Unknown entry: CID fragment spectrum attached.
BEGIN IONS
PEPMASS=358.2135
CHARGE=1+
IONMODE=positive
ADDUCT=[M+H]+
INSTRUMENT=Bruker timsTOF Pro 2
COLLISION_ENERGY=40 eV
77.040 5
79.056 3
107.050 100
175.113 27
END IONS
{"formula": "C20H27N3O3", "smiles": "Cc1nnc(C2CN(Cc3cccc(OC4CCCC4)c3)CC(C)O2)o1"}
